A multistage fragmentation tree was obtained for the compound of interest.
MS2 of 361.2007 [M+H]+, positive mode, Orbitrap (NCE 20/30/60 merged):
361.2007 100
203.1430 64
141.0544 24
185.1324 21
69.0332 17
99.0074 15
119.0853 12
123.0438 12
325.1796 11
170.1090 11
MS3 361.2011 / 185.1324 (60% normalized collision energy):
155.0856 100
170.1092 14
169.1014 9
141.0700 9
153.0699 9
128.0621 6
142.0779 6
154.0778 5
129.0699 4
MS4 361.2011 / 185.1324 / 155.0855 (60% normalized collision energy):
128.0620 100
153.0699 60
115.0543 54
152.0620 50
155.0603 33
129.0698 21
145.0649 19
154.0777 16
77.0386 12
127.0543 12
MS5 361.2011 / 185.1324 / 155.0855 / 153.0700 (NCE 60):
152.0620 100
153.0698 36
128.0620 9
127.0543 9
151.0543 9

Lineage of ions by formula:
C21H29O5+, minus C7H12O5 gives C14H17+, minus C2H6 gives C12H11+, minus H2 gives C12H9+
Candidate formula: C21H28O5. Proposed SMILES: C12=C(CC3C(C)(CCC4C(C)(C)C5OC5C(=O)C34C)O1)C(=O)CC(C)O2.
